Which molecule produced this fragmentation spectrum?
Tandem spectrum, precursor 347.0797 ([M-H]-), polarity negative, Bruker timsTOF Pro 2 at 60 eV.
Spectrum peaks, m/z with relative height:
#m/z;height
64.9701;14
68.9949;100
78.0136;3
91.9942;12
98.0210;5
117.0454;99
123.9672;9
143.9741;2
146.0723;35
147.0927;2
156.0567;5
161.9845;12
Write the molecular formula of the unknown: C13H15F3N4O2S
Library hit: {[(1-cyclopropyl-1H-1,3-benzodiazol-2-yl)methyl]sulfamoyl}(2,2,2-trifluoroethyl)amine
Resolved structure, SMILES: O=S(=O)(NCc1nc2ccccc2n1C1CC1)NCC(F)(F)F
